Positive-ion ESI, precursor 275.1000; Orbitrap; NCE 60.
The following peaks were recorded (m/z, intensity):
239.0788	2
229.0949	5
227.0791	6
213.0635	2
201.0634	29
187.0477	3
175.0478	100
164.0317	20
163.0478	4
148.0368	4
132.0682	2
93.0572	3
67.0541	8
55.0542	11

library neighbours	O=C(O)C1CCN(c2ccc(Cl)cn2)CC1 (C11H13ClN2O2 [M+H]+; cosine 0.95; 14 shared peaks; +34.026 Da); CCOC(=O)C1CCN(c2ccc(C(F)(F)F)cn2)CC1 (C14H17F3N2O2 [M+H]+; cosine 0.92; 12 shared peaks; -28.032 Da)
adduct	[M+H]+
formula	C12H13F3N2O2
smiles	O=C(O)C1CCN(c2ccc(C(F)(F)F)cn2)CC1
